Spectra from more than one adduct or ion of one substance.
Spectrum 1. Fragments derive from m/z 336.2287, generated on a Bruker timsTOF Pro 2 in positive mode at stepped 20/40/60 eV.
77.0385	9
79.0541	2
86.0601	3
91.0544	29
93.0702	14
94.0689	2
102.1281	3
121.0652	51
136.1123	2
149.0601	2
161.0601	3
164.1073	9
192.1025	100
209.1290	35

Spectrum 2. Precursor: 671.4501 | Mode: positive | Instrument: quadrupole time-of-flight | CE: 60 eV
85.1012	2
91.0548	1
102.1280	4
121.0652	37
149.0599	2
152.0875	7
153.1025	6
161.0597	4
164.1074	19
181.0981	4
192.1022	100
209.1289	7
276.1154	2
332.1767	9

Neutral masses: 335.2214 from 336.2287 as [M+H]+; 335.2214 from 671.4501 as [2M+H]+.
Assigned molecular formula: C18H29N3O3. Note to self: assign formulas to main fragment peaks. from the [2M+H]+ precursor, 209.1289 C11H17N2O2+, 192.1022 C11H14NO2+, 164.1074 C10H14NO+, 153.1025 C8H13N2O+, 121.0652 C8H9O+. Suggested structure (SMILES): CCC(NC(=O)NCc1cccc(OCC(=O)N(C)C)c1)C(C)C.
